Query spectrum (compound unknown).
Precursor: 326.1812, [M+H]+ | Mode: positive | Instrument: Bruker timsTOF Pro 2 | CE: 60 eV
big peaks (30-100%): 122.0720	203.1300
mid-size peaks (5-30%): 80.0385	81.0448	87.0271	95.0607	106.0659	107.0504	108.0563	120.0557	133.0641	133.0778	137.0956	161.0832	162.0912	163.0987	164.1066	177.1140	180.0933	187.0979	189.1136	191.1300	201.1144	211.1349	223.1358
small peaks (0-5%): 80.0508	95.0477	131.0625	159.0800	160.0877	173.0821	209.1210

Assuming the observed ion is [M+H]+, M is 326.1812 - 1.0073 = 325.1739 Da.
Taking C15H24FN5S from the 24 candidates at 10 ppm (+0.9 ppm error, RDBE 6).
Can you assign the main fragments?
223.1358 C11H16FN4+, loss of C4H9NS
203.1300 C11H15N4+, loss of C4H10FNS
189.1136 C10H13N4+, loss of C5H12FNS
177.1140 C9H13N4+, loss of C6H12FNS
164.1066 C8H12N4+, loss of C7H13FNS
122.0720 C6H8N3+, loss of C9H17FN2S
120.0557 C6H6N3+, loss of C9H19FN2S
108.0563 C5H6N3+, loss of C10H19FN2S
95.0607 C5H7N2+, loss of C10H18FN3S
Compound: 4-[(2S,4S)-4-fluoro-2-{[(thiolan-3-yl)amino]methyl}pyrrolidin-1-yl]-N,N-dimethylpyrimidin-2-amine. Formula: C15H24FN5S. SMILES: CN(C)c1nccc(N2CC(F)CC2CNC2CCSC2)n1.
